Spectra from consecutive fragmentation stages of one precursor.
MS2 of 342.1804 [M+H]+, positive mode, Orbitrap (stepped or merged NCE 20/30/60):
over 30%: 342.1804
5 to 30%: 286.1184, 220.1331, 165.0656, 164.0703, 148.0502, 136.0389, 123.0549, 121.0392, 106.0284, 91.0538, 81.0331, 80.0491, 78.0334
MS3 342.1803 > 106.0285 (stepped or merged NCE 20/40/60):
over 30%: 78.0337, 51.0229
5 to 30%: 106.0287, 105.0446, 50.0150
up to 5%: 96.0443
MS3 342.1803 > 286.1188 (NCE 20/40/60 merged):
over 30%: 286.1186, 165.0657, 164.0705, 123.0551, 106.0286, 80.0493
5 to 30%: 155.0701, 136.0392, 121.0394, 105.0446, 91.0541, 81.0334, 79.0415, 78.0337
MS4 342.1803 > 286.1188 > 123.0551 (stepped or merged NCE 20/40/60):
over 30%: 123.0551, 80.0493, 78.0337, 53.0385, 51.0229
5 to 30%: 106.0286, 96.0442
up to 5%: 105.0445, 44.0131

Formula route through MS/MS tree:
C19H24N3O3+ -(C13H20N2O2)-> C6H4NO+
C19H24N3O3+ -(C4H8)-> C15H16N3O3+ -(C9H9NO2)-> C6H7N2O+
- From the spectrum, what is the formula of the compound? C19H23N3O3
- Structure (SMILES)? c1(C(=O)NN=Cc2ccc(OCCCC)c(OCC)c2)cccnc1
